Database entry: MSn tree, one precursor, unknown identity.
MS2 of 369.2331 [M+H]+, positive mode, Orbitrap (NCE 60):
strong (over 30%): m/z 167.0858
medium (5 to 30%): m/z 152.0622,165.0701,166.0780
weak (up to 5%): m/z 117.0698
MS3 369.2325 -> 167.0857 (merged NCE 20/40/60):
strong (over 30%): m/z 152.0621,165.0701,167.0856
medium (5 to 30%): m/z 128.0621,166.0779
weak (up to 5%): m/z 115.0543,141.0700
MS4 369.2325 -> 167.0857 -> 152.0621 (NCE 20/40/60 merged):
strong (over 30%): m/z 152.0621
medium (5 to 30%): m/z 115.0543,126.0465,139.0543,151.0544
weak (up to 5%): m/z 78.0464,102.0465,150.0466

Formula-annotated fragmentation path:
C26H29N2+ -(C13H18N2)-> C13H11+ -(CH3)-> C12H8+
Which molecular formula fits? C26H28N2. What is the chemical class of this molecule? Benzene and substituted derivatives / Diphenylmethanes. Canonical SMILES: c1cccc(C=CCN2CCN(C(c3ccccc3)c3ccccc3)CC2)c1. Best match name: cinnarizine.
